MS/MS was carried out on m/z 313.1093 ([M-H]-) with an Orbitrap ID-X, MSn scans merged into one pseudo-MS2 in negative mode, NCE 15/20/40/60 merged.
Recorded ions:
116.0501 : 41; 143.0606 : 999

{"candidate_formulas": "C19H14N4O (-0.6 ppm), C11H18N6O3S (+1.5 ppm), C8H19FN6O4S (-2.2 ppm), C12H11FN10 (+4.3 ppm); 25 CHNOPSFCl formulas within 5 ppm", "formula": "C19H14N4O", "precursor_ion": "C19H13N4O-", "class": "Organoheterocyclic compounds > Quinolines and derivatives", "smiles": "O=C(Nc1ccc2ncccc2c1)Nc1ccc2ncccc2c1", "name": "1,3-Di-6-quinolylurea"}
